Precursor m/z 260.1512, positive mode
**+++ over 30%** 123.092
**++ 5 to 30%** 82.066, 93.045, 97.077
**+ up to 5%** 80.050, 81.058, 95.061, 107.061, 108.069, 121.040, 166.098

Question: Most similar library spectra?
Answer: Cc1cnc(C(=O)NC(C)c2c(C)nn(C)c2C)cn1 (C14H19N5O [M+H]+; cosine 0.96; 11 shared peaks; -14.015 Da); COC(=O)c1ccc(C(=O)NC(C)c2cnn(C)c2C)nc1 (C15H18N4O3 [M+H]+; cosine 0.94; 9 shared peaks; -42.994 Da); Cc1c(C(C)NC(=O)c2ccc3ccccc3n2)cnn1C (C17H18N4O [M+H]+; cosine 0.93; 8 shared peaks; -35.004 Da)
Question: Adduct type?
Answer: [M+H]+
Question: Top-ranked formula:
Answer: C13H17N5O
Question: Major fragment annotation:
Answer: 123.092 C7H11N2+, 121.040 C6H5N2O+, 108.069 C6H8N2+, 97.077 C5H9N2+, 95.061 C5H7N2+, 93.045 C5H5N2+
Question: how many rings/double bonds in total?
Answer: 8
Question: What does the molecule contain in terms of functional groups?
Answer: amide, pyrazole
Question: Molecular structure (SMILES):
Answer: Cc1cnc(C(=O)NC(C)c2cnn(C)c2C)cn1
Question: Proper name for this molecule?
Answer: N-[1-(1,5-dimethyl-1H-pyrazol-4-yl)ethyl]-5-methylpyrazine-2-carboxamide
Question: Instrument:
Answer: Bruker timsTOF Pro 2
Question: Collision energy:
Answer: 40 eV
Question: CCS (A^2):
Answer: 166.5
